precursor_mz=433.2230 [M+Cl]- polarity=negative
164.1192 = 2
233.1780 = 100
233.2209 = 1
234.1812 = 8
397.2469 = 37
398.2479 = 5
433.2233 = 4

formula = C20H30N8O
fragments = 397.2469 C20H29N8O-; 233.1780 C13H21N4-
neutral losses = ClH (hydrogen chloride) to 397.2469
smiles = N1(C(=O)NCc2nnc3n2CCC3)CCCC(c2n[nH]c(C3CCCCC3)n2)C1
instrument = Bruker timsTOF Pro 2
collision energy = 20/40/60 eV combined
ccs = 215.4
